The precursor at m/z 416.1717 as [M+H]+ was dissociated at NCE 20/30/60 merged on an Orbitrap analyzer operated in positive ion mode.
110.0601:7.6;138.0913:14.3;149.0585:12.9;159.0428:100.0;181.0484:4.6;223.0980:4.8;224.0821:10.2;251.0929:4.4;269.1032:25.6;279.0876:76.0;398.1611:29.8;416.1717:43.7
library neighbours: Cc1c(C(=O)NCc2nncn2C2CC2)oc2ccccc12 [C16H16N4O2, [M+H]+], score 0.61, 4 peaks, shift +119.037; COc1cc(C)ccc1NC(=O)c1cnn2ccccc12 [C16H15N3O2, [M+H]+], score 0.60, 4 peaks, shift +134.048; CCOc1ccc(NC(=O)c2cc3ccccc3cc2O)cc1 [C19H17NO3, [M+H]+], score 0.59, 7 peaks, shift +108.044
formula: C23H21N5O3
fragments: 398.1611 C23H20N5O2+; 279.0876 C15H11N4O2+; 269.1032 C14H13N4O2+; 159.0428 C8H5N3O+; 138.0913 C8H12NO+
name: 3-{[(4-ETHOXYPHENYL)CARBAMOYL]METHYL}-N-PHENYL-[1,2,4]TRIAZOLO[4,3-A]PYRIDINE-6-CARBOXAMIDE
smiles: CCOc1ccc(NC(=O)Cc2nnc3ccc(C(=O)Nc4ccccc4)cn23)cc1
